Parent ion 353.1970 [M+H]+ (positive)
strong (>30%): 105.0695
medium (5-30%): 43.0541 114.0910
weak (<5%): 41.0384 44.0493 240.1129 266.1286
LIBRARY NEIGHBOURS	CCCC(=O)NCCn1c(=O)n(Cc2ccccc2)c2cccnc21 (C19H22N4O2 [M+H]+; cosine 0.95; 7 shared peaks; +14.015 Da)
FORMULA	C20H24N4O2
GROUPS	amide; benzene ring; pyridine; imidazole
NAME	2-METHYL-N-(2-{1-[(3-METHYLPHENYL)METHYL]-2-OXO-1H,2H,3H-IMIDAZO[4,5-B]PYRIDIN-3-YL}ETHYL)PROPANAMIDE
SMILES	Cc1cccc(Cn2c(=O)n(CCNC(=O)C(C)C)c3ncccc32)c1
INSTRUMENT	Orbitrap ID-X
COLLISION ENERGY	NCE 60
